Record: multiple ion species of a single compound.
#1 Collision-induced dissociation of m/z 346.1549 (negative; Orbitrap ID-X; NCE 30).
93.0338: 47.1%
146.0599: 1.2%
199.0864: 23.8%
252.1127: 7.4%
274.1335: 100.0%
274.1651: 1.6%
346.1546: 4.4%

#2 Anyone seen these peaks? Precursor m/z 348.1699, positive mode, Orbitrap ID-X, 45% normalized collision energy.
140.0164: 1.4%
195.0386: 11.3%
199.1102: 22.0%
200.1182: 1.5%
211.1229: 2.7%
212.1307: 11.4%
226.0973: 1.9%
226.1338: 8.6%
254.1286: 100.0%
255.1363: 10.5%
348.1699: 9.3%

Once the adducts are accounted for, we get 347.1622 from 346.1549 as [M-H]-; 347.1626 from 348.1699 as [M+H]+.
Composition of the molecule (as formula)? C21H21N3O2. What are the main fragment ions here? from the [M-H]- precursor, 274.1335 C18H16N3-, 252.1127 C15H14N3O-, 93.0338 C6H5O-. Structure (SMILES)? CC(Oc1ccccc1)C(=O)Nc1cccc(-c2cnc3n2CCC3)c1.
